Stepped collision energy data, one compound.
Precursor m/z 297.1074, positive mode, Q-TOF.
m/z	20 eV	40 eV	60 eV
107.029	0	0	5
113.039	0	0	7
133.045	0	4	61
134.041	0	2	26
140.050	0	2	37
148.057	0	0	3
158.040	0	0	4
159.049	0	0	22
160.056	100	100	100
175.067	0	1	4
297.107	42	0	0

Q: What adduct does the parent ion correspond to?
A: [M+H]+
Q: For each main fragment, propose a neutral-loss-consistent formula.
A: 160.056 C10H7FN+
Q: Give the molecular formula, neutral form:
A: C14H17FN2O2S
Q: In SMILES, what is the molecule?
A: CCCS(=O)(=O)N(C)Cc1cc(F)cc2cccnc12
Q: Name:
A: N-[(6-fluoroquinolin-8-yl)methyl]-N-methylpropane-1-sulfonamide
